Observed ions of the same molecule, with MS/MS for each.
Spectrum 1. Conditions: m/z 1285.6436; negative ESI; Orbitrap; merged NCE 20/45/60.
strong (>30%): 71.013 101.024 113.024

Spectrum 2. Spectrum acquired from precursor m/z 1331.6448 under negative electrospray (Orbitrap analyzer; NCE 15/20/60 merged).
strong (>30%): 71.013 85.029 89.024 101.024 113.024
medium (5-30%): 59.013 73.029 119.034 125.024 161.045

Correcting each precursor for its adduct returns 1286.6509 from 1285.6436 as [M-H]-, 1286.6466 from 1331.6448 as [M+HCOO]-.
1. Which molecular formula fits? C60H102O29
2. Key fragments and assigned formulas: from the [M-H]- precursor, 113.024 C5H5O3-, 101.024 C4H5O3-, 71.013 C3H3O2-
3. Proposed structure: CC(CCC(OC1OC(COC2OC(CO)C(O)C(O)C2O)C(O)C(O)C1OC1OC(CO)C(O)C(O)C1O)C(C)(C)O)C1CCC2(C)C3CC=C4C(CCC(OC5OC(CO)C(OC6OC(CO)C(O)C(O)C6O)C(O)C5O)C4(C)C)C3(C)C(O)CC12C
4. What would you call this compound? Isomogroside V
